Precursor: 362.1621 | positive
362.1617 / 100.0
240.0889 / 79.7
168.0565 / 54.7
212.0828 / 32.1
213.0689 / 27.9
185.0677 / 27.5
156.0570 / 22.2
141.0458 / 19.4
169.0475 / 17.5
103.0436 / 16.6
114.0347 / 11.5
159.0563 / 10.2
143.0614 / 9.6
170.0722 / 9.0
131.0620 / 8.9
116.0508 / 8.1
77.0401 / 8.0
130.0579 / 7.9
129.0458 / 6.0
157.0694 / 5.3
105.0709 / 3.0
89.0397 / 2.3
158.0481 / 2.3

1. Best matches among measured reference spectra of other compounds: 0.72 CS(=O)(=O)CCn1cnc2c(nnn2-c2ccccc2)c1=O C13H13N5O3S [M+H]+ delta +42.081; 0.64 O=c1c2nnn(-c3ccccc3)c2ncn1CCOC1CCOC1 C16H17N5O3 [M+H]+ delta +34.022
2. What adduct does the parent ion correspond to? [M+H]+
3. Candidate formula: C20H19N5O2
4. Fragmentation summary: 240.0889 C12H10N5O+, 77.0401 C6H5+
5. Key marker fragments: 77.0401 = phenyl
6. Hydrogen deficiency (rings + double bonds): 14
7. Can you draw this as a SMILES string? Cc1cccc(C)c1OCCn1cnc2c(nnn2-c2ccccc2)c1=O
8. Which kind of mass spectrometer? Bruker timsTOF Pro 2
9. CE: stepped 20/40/60 eV
10. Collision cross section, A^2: 189.0
